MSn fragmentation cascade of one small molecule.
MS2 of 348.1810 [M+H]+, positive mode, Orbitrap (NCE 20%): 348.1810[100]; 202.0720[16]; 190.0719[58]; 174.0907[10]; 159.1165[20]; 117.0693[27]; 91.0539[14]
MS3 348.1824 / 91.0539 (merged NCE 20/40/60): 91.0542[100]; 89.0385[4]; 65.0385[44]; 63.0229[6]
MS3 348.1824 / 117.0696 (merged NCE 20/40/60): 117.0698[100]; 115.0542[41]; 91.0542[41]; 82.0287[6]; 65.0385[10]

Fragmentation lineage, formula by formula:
C20H22N5O+, minus C13H15N5O gives C7H7+
C20H22N5O+, minus C11H13N5O gives C9H9+
Question: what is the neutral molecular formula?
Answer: C20H21N5O
Question: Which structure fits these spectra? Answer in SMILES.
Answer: n1cncn1-c1cccc(C(=O)N2CC(C)CCC2c2ccccc2)n1
